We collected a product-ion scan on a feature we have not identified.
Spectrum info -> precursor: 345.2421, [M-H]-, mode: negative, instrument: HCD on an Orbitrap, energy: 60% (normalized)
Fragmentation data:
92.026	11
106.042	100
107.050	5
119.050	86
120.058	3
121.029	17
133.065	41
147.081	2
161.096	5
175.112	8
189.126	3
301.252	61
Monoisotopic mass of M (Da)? 346.2508. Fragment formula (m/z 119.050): C8H7O-. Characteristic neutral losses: CO2 (carbon dioxide) to 301.252. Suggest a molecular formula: C22H34O3. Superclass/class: Benzoic acids and derivatives. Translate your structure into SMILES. CCCCCCC=CCCCCCCCc1cccc(O)c1C(=O)O. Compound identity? Ginkgolic acid. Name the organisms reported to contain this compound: Ginkgo biloba, Anacardium occidentale.
